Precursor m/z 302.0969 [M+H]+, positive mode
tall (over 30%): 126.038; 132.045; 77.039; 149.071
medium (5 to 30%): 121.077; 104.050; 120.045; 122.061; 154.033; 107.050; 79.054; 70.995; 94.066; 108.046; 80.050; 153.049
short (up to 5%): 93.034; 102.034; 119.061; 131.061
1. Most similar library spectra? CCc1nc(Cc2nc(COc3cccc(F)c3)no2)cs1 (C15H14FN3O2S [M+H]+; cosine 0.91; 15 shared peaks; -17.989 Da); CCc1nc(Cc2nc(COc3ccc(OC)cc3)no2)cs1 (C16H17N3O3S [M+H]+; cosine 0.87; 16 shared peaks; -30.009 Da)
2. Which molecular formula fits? C15H15N3O2S
3. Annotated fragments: 149.071 C8H9N2O+, 126.038 C6H8NS+, 77.039 C6H5+
4. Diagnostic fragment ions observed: 77.039 = phenyl
5. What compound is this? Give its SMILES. CCc1nc(Cc2nc(COc3ccccc3)no2)cs1
6. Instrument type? Bruker timsTOF Pro 2
7. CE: 40 eV
8. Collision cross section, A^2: 165.9
